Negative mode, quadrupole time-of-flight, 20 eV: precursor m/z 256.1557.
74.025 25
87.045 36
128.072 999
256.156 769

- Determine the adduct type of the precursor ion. [M-H]-
- Which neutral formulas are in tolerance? C13H23NO4 (+1.0 ppm), C14H19N5 (-4.2 ppm), C14H24FNS (+6.3 ppm), C11H20FN5O (-8.6 ppm)
- Neutral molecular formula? C13H23NO4
- What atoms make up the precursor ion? C13H22NO4-
- Please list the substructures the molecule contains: carboxylic acid; amide
- Compound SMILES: CC(C)(NC(=O)COCC1CC1)C(C)(C)C(=O)O
